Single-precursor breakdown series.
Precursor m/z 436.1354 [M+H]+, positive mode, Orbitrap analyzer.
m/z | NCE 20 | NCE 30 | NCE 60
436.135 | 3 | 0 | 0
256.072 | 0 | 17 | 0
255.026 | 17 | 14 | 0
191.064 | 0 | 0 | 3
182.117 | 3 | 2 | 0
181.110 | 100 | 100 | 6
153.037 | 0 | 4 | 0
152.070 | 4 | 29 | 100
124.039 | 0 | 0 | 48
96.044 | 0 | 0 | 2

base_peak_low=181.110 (C10H15NO2+); base_peak_high=152.070 (C8H10NO2+)
Question: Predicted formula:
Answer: C20H25N3O4S2
Question: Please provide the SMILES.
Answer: CCOc1ccc(OCC)c(NS(=O)(=O)c2c(C)sc(C)c2-c2cc(C)[nH]n2)c1
